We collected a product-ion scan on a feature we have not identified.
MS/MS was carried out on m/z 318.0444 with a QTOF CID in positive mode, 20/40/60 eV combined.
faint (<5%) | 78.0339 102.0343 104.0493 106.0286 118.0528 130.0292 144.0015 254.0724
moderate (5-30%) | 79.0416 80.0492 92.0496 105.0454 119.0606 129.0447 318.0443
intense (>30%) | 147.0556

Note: [M+H]+ assumed; M = 318.0444 - 1.0073 = 317.0371 Da.
66 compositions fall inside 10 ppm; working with C15H9ClFN3O2 (+1.2 ppm; RDBE 12).
Formulas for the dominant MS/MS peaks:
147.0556 C8H7N2O+, loss of C7H3ClFNO
129.0447 C8H5N2+, loss of C7H5ClFNO2
119.0606 C7H7N2+, loss of C8H3ClFNO2
92.0496 C6H6N+, loss of C9H4ClFN2O2
80.0492 C5H6N+, loss of C10H4ClFN2O2
79.0416 C5H5N+, loss of C10H5ClFN2O2
78.0339 C5H4N+, loss of C10H6ClFN2O2
Assign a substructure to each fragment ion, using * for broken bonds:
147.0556 *c1cc(-c2cccnc2)on1
80.0492 *c1cccnc1
79.0416 *c1cccnc1
78.0339 *c1cccnc1
Here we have N-(3-chloro-4-fluorophenyl)-5-(pyridin-3-yl)-1,2-oxazole-3-carboxamide, C15H9ClFN3O2, whose SMILES is O=C(Nc1ccc(F)c(Cl)c1)c1cc(-c2cccnc2)on1.
